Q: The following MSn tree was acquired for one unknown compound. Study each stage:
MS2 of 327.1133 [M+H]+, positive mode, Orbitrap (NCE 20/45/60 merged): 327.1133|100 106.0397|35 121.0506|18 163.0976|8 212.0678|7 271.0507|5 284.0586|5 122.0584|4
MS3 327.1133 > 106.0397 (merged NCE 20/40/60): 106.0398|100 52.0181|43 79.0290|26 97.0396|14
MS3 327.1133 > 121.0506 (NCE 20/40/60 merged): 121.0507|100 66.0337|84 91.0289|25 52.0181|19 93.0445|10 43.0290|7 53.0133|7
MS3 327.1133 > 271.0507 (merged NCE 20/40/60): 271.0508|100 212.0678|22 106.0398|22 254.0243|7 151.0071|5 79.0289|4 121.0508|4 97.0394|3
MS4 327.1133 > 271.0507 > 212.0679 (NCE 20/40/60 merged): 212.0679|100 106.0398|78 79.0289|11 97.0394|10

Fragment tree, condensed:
C14H15N8S+ -(C4H8)-> C10H7N8S+ -(CHNS)-> C9H6N7+
- Determine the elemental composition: C14H14N8S
- Structure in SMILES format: CC(C)Cc1cc(-c2nn3c(-c4cnccn4)nnc3s2)n[nH]1
